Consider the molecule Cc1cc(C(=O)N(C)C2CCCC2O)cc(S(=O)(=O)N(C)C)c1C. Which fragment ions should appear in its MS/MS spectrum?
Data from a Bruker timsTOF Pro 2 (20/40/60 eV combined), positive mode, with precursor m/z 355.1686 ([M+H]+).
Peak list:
pico m/z 103.0547, int. 10
pico m/z 119.0499, int. 4
pico m/z 131.0498, int. 6
pico m/z 133.0653, int. 8
pico m/z 149.0061, int. 9
pico m/z 166.0090, int. 13
pico m/z 167.0161, int. 8
pico m/z 195.0117, int. 14
pico m/z 197.0274, int. 8
pico m/z 240.0700, int. 100
pico m/z 337.1595, int. 23
pico m/z 355.1697, int. 50
CCS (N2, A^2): 185.4
